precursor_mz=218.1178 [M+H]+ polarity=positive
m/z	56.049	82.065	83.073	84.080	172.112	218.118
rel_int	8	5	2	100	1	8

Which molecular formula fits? C13H15NO2. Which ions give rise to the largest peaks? 84.080 C5H10N+; 82.065 C5H8N+; 56.049 C3H6N+. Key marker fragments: 84.080 = tetrahydropyridinium (piperidine type). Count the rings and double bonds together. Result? 7. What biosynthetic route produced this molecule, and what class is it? Alkaloids > Lysine alkaloids. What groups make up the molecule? lactone; tertiary amine; piperidine; pyrrolidine. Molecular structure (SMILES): O1C(=O)C=C2C=CC3CC12C1CCCCN31. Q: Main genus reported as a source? Flueggea. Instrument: Orbitrap ID-X. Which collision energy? 45% (normalized).
